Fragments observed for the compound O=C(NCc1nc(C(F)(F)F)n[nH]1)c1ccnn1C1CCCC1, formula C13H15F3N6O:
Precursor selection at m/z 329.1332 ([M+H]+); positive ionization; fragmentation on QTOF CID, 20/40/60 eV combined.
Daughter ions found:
strong (>30%): 95.0248 [C4H3N2O+] 261.0713 [C8H8F3N6O+] 243.0606 [C8H6F3N6+]
medium (5-30%): 150.0282 [C4H3F3N3+] 94.0408
weak (<5%): 329.1336 [C13H16F3N6O+]
